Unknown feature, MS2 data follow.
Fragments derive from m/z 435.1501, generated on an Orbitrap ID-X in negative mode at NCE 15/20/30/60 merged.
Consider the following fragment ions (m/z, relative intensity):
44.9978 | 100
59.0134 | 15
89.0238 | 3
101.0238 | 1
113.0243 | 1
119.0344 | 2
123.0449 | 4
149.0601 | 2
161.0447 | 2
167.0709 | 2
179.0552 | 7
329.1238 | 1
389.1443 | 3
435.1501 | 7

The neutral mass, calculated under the [M+HCOO]- assumption, is 435.1501 - 44.9982 = 390.1519 Da.
Within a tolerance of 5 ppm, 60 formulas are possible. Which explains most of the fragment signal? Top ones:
C11H19FN10O5 -1.3 ppm, 100%
C14H18N10O4 +1.7 ppm, 100%
C18H27FO6S +1.7 ppm, 100%
C17H26O10 -1.8 ppm, 100%
C12H23N8O5P -2.6 ppm, 100%
Equal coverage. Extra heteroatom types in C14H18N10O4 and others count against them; C17H26O10 stands (-1.8 ppm, RDBE 5).
Formulas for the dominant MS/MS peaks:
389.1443 C17H25O10-, loss of formic acid from the adduct (CH2O2)
179.0552 C6H11O6-, loss of C12H16O6
123.0449 C7H7O2-, loss of C11H20O10
59.0134 C2H3O2-, loss of C16H24O10; acetate or sugar cross-ring ion
44.9978 CHO2-, loss of C17H26O10
Fragments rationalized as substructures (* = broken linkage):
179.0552 *OC1OC(CO)C(O)C(O)C1O
59.0134 *OC(C)=O
Everything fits reptoside, C17H26O10, SMILES CC(=O)OC1(C)CCC2(O)C=COC(OC3OC(CO)C(O)C(O)C3O)C21.
Which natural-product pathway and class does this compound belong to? Terpenoids > Monoterpenoids > Iridoids monoterpenoids
Source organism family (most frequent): Lamiaceae
